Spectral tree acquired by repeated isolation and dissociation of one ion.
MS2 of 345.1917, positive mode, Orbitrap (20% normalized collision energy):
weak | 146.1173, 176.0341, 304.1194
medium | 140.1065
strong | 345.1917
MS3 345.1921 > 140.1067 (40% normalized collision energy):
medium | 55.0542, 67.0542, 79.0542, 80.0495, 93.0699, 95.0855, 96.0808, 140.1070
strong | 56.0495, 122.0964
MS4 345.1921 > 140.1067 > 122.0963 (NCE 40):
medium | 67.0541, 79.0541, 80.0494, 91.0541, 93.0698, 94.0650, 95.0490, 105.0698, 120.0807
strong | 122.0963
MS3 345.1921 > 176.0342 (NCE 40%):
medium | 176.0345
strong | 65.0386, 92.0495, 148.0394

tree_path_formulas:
C18H25N4O3+ -(C10H11N3O2)-> C8H14NO+ -(H2O)-> C8H12N+
1. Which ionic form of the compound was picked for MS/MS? [M+H]+
2. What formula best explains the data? C18H24N4O3
3. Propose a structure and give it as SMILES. CC1(c2cccc(NC(=O)CCC3CCNCC3)c2)NC(=O)NC1=O
